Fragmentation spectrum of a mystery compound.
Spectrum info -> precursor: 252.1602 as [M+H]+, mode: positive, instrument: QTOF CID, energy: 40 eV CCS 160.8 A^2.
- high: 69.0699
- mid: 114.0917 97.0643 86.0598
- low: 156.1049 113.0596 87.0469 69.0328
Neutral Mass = 251.1521
Formula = C14H21NO3
Smiles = C#CCCOC(=O)CC(C)NC(=O)C1CCCC1
